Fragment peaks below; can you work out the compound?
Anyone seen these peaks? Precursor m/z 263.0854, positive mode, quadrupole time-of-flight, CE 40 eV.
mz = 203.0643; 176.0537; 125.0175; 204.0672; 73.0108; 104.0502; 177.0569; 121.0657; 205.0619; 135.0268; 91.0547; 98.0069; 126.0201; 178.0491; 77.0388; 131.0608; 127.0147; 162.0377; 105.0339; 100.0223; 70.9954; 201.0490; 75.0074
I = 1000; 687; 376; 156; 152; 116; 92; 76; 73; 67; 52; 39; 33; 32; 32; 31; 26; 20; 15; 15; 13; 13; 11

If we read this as [M+H]+, the neutral should be 263.0854 - 1.0073 = 262.0781 Da.
Filtering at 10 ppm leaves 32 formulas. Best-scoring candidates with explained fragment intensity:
C7H13F3N2O5 +1.8 ppm, 56%
C13H14N2O2S +2.0 ppm, 85%
C6H17ClFN4O2P +7.5 ppm, 63%
C5H13ClF2N6O2 +9.4 ppm, 63%
Of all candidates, C13H14N2O2S explains the product ions best (+2.0 ppm, RDBE 8).
Given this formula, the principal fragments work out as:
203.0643 C11H11N2S+, loss of C2H4O2
125.0175 C5H5N2S+, loss of C8H10O2
121.0657 C8H9O+, loss of C5H6N2OS
104.0502 C7H6N+, loss of C6H9NO2S
98.0069 C4H4NS+, loss of C9H11NO2
91.0547 C7H7+, loss of C6H8N2O2S; benzyl/tropylium
77.0388 C6H5+, loss of C7H10N2O2S; phenyl
The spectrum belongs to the C13H14N2O2S compound COC(C(=O)Nc1nc(C)cs1)c1ccccc1.
